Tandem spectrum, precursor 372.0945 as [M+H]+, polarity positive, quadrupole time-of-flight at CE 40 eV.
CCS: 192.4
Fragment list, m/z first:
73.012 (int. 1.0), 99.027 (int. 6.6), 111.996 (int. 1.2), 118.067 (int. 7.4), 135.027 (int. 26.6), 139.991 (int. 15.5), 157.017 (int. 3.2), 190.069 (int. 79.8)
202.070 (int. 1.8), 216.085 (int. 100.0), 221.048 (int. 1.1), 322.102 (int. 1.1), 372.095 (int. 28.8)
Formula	C19H18ClN3OS
Smiles	c1(C)ccc(-c2nc(C)c(C(C)NC(=O)c3ccncc3Cl)s2)cc1
